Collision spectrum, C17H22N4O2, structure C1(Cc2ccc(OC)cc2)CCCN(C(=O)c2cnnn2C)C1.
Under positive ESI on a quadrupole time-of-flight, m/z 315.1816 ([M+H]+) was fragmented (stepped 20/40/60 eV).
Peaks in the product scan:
77.0387 [63] C6H5+
78.0461 [38] C6H6+
91.0542 [113] C7H7+
121.0651 [907] C8H9O+
135.0807 [44] C9H11O+
147.0808 [162] C10H11O+
189.1275 [36] C13H17O+
315.1817 [999] C17H23N4O2+
CCS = 169.1
